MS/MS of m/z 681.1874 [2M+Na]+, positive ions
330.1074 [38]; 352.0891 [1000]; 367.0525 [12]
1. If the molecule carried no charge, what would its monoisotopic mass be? 329.0987
2. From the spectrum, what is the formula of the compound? C14H14F3N3O3
3. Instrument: Bruker timsTOF Pro 2
4. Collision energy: 20/40/60 eV combined
5. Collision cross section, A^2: 237.9
